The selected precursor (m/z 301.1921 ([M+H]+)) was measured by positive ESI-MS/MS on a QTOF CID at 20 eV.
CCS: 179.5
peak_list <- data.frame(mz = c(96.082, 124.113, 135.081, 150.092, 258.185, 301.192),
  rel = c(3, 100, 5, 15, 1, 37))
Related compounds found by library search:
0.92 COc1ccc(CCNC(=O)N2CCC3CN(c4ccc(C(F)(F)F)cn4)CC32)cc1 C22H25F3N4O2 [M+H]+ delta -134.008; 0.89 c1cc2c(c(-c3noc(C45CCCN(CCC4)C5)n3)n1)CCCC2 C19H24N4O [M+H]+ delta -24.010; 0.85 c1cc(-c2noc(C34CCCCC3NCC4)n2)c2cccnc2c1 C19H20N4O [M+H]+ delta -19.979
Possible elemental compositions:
C11H24N8S (+1.2 ppm), C16H29O3P (-2.0 ppm), C18H24N2O2 (+3.5 ppm), C15H28N2O2S (-7.7 ppm); 19 CHNOPSFCl formulas within 10 ppm
Which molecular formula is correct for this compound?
C18H24N2O2
Major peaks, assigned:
150.092 C9H12NO+; 135.081 C9H11O+; 124.113 C8H14N+; 96.082 C6H10N+
What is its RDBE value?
8
Which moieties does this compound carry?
amide; benzene ring
What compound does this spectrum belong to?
N-[(3-ethoxyphenyl)methyl]-1-ethyl-2,5-dimethyl-1H-pyrrole-3-carboxamide
Candidate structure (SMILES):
CCOc1cccc(CNC(=O)c2cc(C)n(CC)c2C)c1
